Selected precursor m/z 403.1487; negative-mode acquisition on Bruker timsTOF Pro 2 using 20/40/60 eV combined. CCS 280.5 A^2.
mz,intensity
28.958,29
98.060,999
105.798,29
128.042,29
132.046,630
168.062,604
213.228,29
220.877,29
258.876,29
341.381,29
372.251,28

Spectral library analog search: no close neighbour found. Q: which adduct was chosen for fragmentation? [M+HCOO]-. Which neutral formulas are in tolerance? C17H21F3N2O3 (+0.2 ppm), C10H21F3N8OS (-1.7 ppm), C14H31ClN2O2S2 (-2.9 ppm), C10H27ClN8S2 (+4.6 ppm), C14H30O6S2 (+5.9 ppm); 74 CHNOPSFCl formulas within 10 ppm. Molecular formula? C17H21F3N2O3. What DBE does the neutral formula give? 7. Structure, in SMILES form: Cc1cccc2c1OCCC2NC(=O)N1CCOC(C(F)(F)F)C1C.
